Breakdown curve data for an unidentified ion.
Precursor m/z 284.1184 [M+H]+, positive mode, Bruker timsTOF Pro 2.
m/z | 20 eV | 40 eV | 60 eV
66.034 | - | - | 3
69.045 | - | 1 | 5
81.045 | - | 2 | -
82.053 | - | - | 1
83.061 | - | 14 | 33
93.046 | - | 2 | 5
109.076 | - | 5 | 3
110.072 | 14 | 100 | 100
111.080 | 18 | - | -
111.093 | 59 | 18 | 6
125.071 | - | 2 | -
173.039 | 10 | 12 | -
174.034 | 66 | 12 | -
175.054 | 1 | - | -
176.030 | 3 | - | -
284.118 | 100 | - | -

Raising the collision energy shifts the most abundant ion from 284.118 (C11H18N5O2S+) to 110.072 (C5H8N3+).
What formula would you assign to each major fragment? 174.034 C5H8N3O2S+; 173.039 C6H9N2O2S+; 111.093 C6H11N2+; 110.072 C5H8N3+; 83.061 C4H7N2+
Empirical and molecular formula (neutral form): C11H17N5O2S
Propose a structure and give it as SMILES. Cc1cc(NS(=O)(=O)c2c(C)nn(C)c2C)n(C)n1
